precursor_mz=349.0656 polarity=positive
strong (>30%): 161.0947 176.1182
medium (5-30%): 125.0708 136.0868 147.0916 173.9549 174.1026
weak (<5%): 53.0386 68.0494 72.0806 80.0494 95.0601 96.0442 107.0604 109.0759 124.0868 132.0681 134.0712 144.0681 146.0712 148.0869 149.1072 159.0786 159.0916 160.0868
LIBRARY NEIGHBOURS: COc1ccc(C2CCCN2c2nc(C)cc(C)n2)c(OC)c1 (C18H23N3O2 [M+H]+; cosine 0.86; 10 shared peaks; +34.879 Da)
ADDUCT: [M+H]+
FORMULA: C15H17BrN4O
SMILES: CCc1cnc(N2CCC(Oc3ccncc3Br)C2)nc1
INSTRUMENT: Orbitrap ID-X
COLLISION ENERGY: 60% (normalized)
